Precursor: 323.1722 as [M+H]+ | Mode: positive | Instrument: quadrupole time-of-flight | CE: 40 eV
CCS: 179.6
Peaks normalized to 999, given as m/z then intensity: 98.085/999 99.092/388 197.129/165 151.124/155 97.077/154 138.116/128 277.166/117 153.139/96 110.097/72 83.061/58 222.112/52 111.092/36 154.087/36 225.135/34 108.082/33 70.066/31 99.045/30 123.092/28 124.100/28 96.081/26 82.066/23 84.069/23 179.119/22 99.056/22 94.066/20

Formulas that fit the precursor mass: C18H21F3N2 (-2.4 ppm), C15H22N4O4 (+2.5 ppm), C10H23ClN8O2 (+5.2 ppm), C15H22F4N2O (-5.9 ppm); 27 CHNOPSFCl formulas within 10 ppm
Elemental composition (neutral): C15H22N4O4
Any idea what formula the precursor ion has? C15H23N4O4+
Write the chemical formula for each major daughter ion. 197.129 C10H17N2O2+, 99.092 C5H11N2+, 98.085 C5H10N2+
Which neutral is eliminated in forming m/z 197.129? C5H6N2O2
Translate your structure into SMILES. Cc1cc(NC(=O)CN2CCN(C(C(=O)O)C3CC3)CC2)no1
